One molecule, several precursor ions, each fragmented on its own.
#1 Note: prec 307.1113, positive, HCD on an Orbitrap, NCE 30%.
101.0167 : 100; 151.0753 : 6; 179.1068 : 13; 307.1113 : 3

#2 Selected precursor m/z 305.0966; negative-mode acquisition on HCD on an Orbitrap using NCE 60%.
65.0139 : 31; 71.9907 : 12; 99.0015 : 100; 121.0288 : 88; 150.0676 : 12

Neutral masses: 306.1040 from 307.1113 as [M+H]+, 306.1039 from 305.0966 as [M-H]-.
1. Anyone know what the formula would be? C15H18N2O3S
2. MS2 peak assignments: from the [M+H]+ precursor, 179.1068 C11H15O2+; 151.0753 C9H11O2+; 101.0167 C3H5N2S+
3. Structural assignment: CCOc1ccc(CC(=O)Nc2nccs2)cc1OCC
